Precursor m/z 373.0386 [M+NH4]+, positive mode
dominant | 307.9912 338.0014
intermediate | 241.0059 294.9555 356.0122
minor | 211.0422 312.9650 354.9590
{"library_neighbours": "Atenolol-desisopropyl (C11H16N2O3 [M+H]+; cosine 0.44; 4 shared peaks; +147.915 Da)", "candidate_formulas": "C12H15Cl2NO5S (-0.1 ppm), C14H6ClN7OS (+1.3 ppm), C11H7ClFN7O2S (-1.9 ppm), C13H10ClF4NO2S (-2.6 ppm), C12H16ClFNO2PS2 (+4.3 ppm); 61 CHNOPSFCl formulas within 5 ppm", "formula": "C12H15Cl2NO5S", "fragments": "356.0122 C12H16Cl2NO5S+; 338.0014 C12H14Cl2NO4S+; 307.9912 C11H12Cl2NO3S+", "class": "Benzene and substituted derivatives / Benzenesulfonyl compounds", "smiles": "CS(=O)(=O)c1ccc(C(O)C(CO)NC(=O)C(Cl)Cl)cc1", "name": "thiamphenicol", "instrument": "Orbitrap ID-X", "collision_energy": "NCE 15%"}
